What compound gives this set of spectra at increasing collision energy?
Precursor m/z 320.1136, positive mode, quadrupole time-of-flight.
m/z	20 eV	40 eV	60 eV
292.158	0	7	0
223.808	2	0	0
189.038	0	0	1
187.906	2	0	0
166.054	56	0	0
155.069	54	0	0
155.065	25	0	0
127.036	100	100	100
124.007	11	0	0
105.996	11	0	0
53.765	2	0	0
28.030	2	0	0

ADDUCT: [M+H]+
FRAGMENTS: 166.054 C5H12NO3S+; 127.036 C7H5F2+; 124.007 C2H6NO3S+; 105.996 C2H4NO2S+
FORMULA: C14H19F2NO3S
SMILES: CCC(NC(=O)CS(=O)(=O)C(C)C)c1cc(F)ccc1F
